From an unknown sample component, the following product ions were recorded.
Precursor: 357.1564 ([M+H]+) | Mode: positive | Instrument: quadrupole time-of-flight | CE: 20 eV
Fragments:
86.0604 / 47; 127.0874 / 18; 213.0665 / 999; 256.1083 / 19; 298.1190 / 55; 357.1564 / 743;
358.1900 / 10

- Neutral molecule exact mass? 356.1485
- Which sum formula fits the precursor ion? C18H21N4O4+
- Which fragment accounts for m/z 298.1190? C16H16N3O3+
- Predicted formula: C18H20N4O4
- Double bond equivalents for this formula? 11
- Groups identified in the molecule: amide, benzene ring, morpholine
- Predicted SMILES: CNC(=O)C1CN(C(=O)c2ccc(-c3nc(C4CC4)no3)cc2)CCO1
